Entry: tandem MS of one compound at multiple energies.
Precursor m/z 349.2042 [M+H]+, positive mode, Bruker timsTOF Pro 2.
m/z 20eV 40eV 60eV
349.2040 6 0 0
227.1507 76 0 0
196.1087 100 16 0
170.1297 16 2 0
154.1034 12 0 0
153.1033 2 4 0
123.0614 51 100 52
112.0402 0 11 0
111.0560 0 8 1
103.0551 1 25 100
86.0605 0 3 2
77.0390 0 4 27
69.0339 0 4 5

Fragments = 227.1507 C10H19N4O2+; 196.1087 C9H14N3O2+; 170.1297 C8H16N3O+; 154.1034 C9H13FN+; 123.0614 C8H8F+; 77.0390 C6H5+
Formula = C18H25FN4O2
Smiles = CC(C)c1noc(CCCNC(=O)N(C)C(C)c2ccccc2F)n1
